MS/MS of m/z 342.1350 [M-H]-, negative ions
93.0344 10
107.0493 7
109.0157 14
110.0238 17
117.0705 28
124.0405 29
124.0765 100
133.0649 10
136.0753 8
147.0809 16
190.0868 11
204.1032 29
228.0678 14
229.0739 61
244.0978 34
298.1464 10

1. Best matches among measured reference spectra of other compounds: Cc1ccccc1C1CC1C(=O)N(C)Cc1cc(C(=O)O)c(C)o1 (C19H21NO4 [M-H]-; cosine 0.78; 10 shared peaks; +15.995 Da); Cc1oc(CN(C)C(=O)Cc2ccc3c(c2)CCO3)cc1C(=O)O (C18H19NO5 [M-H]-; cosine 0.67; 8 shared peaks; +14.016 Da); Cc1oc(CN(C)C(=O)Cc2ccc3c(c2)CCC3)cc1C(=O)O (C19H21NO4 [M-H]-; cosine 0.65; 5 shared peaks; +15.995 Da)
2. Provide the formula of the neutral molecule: C19H21NO5
3. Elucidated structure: COc1cccc(C2CC2C(=O)N(C)Cc2cc(C(=O)O)c(C)o2)c1
4. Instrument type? Bruker timsTOF Pro 2
5. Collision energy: 40 eV
6. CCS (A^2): 194.9
